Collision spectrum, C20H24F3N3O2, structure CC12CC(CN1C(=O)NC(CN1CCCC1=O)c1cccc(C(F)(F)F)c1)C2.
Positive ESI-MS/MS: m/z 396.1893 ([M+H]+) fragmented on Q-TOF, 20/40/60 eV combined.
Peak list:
79.055 5
81.071 15
98.097 42
160.077 4
208.095 6
216.083 4
236.089 99
255.111 4
256.095 100
273.122 37
299.101 43
396.190 28
